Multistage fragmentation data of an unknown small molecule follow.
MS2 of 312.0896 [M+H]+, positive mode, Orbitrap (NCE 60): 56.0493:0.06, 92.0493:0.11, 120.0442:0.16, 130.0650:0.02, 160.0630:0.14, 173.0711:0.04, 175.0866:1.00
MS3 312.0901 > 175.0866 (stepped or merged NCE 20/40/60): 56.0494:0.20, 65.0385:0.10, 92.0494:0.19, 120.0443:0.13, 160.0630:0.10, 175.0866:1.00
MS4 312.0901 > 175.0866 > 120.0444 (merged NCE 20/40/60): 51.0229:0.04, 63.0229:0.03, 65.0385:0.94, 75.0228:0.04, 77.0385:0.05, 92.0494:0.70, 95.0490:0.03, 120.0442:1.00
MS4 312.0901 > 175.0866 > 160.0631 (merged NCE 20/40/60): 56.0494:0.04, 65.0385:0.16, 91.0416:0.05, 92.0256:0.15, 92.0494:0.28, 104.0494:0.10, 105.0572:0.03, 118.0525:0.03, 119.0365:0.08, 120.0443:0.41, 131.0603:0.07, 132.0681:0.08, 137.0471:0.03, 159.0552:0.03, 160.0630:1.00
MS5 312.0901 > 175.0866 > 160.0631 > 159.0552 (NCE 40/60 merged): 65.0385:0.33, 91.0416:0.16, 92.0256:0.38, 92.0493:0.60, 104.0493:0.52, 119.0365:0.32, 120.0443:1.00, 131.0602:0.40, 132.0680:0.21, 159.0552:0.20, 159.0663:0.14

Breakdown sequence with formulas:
C17H15ClN3O+ -(C7H4ClN)-> C10H11N2O+ -(C3H5N)-> C7H6NO+
C17H15ClN3O+ -(C7H4ClN)-> C10H11N2O+ -(CH3)-> C9H8N2O+ -(H)-> C9H7N2O+
FORMULA	C17H14ClN3O
SMILES	CCc1nc2ccccc2c(=O)n1N=Cc1ccc(Cl)cc1
NAME	3-[(4-chlorobenzylidene)amino]-2-ethyl-4(3H)-quinazolinone
